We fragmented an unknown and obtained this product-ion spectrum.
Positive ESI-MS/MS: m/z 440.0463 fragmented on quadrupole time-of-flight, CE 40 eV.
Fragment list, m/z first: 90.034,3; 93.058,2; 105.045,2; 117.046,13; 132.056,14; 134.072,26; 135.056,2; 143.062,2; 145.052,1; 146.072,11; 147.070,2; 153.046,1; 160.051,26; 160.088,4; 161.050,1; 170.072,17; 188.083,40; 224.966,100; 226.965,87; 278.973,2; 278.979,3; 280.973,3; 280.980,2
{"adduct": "[M+H]+", "neutral_mass": "439.0392", "precursor_ion": "C18H15BrN7O2+", "fragments": "224.966 C8H6BrN2O+, 188.083 C10H10N3O+, 170.072 C10H8N3+", "formula": "C18H14BrN7O2", "smiles": "n1cn(-c2cccc(NC(=O)CCn3cnc4ccc(Br)cc4c3=O)c2)nn1"}
